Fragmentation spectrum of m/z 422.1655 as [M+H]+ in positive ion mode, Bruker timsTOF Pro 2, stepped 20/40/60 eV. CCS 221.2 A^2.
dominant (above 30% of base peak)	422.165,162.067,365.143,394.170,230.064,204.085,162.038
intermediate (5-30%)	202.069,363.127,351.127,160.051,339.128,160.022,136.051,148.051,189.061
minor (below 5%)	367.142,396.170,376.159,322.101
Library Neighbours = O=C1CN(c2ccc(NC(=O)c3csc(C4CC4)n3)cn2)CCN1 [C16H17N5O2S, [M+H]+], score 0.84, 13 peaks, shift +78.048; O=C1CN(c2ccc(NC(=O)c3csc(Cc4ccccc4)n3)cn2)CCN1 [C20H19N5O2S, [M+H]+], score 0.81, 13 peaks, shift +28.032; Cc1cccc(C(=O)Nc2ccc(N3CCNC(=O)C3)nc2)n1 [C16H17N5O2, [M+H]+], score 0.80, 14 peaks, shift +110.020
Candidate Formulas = C10H26F2N9O3PS (-0.7 ppm), C21H28ClN3O2S (-2.0 ppm), C22H23N5O2S (+2.3 ppm), C17H29FN3O4PS (-4.3 ppm), C18H26ClF6NO (-5.9 ppm); 158 CHNOPSFCl formulas within 10 ppm
Formula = C22H23N5O2S
Neutral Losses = CO (carbon monoxide) to 394.170
Smiles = CC(C)c1ccc(-c2nc(C(=O)Nc3ccc(N4CCNC(=O)C4)nc3)cs2)cc1
Name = N-[6-(3-oxopiperazin-1-yl)pyridin-3-yl]-2-[4-(propan-2-yl)phenyl]-1,3-thiazole-4-carboxamide
